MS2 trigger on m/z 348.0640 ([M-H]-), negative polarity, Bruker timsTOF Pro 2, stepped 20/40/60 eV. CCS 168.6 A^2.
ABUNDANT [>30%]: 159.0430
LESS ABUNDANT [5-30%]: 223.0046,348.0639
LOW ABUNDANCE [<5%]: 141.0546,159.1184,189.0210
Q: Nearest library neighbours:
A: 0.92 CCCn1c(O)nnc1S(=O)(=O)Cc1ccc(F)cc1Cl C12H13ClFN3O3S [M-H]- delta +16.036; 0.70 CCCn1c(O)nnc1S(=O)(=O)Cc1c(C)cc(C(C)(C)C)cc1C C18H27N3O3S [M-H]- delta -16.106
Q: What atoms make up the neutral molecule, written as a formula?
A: C13H14F3N3O3S
Q: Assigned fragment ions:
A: 223.0046 C8H6F3O2S-; 159.0430 C8H6F3-
Q: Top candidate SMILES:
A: CCCn1c(O)nnc1S(=O)(=O)Cc1ccccc1C(F)(F)F
